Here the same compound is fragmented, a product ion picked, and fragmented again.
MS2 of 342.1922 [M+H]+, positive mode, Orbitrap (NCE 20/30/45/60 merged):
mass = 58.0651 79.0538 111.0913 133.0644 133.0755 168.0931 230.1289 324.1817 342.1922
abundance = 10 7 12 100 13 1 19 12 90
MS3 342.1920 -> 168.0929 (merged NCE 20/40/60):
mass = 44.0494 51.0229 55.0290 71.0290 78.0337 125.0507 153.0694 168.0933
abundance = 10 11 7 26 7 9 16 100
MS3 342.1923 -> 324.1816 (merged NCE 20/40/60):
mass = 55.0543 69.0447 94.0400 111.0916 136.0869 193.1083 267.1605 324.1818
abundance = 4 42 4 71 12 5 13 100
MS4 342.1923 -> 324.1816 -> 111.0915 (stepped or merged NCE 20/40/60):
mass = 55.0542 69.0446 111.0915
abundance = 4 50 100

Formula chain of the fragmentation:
C18H24N5O2+ -(H2O)-> C18H22N5O+
Formula: C18H23N5O2
Smiles: CCc1ccc(C(=O)NCc2nc(OC)nc(N3CCCC3)n2)cc1
